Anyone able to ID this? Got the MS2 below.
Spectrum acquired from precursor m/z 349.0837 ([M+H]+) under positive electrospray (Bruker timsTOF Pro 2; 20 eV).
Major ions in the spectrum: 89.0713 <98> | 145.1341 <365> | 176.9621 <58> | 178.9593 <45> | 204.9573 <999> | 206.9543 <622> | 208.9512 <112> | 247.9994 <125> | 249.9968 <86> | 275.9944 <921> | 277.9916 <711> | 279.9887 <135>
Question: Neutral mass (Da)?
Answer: 348.0756
Question: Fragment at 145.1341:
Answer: C7H17N2O+
Question: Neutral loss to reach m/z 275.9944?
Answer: C4H11N
Question: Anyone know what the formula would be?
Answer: C13H18Cl2N4O3
Question: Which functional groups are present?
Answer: amide, aryl chloride
Question: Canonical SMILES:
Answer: N(C(=O)CN(C)C(=O)Cn1ncc(Cl)c(Cl)c1=O)C(C)(C)C
